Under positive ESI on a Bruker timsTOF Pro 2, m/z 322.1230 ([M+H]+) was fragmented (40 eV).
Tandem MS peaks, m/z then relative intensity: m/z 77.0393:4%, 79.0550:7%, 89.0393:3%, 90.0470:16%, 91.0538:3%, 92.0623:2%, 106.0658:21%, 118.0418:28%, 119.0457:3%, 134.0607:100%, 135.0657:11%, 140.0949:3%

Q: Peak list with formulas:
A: 134.0607 C8H8NO+, 106.0658 C7H8N+, 90.0470 C7H6+, 79.0550 C6H7+, 77.0393 C6H5+
Q: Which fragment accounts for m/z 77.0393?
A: C6H5+
Q: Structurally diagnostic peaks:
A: 77.0393 = phenyl
Q: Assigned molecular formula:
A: C15H19N3O3S
Q: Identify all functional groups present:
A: amide, benzene ring
Q: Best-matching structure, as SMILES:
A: CC(C)(C)c1noc(CS(=O)Cc2cccc(C(N)=O)c2)n1
